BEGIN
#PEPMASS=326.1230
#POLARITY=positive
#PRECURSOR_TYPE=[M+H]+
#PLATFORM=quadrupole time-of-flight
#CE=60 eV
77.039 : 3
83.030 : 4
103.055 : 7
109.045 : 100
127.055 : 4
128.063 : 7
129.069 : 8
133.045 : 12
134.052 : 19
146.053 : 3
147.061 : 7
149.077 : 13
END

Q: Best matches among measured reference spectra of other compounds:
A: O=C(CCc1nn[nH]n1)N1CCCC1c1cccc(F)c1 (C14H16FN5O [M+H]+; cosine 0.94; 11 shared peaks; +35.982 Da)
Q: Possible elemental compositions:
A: C10H19F4NO6 (+2.7 ppm), C16H20FNO3S (+2.9 ppm), C12H19N7S2 (+4.3 ppm), C7H19F3N5O4P (+9.4 ppm); 45 CHNOPSFCl formulas within 10 ppm
Q: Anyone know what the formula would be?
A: C16H20FNO3S
Q: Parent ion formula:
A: C16H21FNO3S+
Q: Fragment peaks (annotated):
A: 149.077 C10H10F+; 147.061 C10H8F+; 134.052 C9H7F+; 133.045 C9H6F+; 129.069 C10H9+; 128.063 C10H8+; 127.055 C10H7+; 109.045 C7H6F+
Q: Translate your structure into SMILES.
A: c1ccc(F)cc1C1(C)CC1NC(=O)C1(C)CCCS1(=O)=O
